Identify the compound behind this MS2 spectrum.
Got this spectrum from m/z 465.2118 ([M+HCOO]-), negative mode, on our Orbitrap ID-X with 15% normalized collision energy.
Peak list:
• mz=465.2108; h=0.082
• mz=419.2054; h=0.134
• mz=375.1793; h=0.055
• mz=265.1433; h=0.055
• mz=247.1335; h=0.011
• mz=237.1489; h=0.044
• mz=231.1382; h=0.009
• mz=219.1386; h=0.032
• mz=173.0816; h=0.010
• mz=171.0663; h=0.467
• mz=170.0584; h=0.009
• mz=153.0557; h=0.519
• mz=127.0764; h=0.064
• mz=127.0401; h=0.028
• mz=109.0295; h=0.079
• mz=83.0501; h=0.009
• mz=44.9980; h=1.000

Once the [M+HCOO]- adduct is accounted for, M = 465.2118 - 44.9982 = 420.2136 Da.
Neutral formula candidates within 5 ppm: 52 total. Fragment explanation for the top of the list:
C24H33FO3S +0.4 ppm, 100%
C17H33N4O6P -0.4 ppm, 100%
C23H32O7 -2.9 ppm, 100%
C27H32O2S +3.1 ppm, 100%
C19H28N6O5 +3.5 ppm, 100%
Candidate C23H32O7 preferred (-2.9 ppm, RDBE 8); candidates such as C27H32O2S achieve the same coverage only with more heteroatom kinds.
Taking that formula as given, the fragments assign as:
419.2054 C23H31O7-, loss of formic acid from the adduct (CH2O2)
375.1793 C21H27O6-, loss of C3H6O3
171.0663 C8H11O4-, loss of C16H22O5
153.0557 C8H9O3-, loss of C16H24O6
127.0764 C7H11O2-, loss of C17H22O7
109.0295 C6H5O2-, loss of C18H28O7
44.9980 CHO2-, loss of C23H32O7
Parts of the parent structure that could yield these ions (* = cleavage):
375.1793 *C(O)C=CC=CC(=O)OC1C=C2COC(=O)C2(O)C2(C)CCCC(C)(C)C12
171.0663 *OC(=O)C=CC=CC(O)C(C)O
153.0557 *C(=O)C=CC=CC(O)C(C)O
127.0764 *C=CC=CC(O)C(C)O
Matched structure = threo-6'-Hydroxyustusolate C, C23H32O7, CC(O)C(O)C=CC=CC(=O)OC1C=C2COC(=O)C2(O)C2(C)CCCC(C)(C)C12
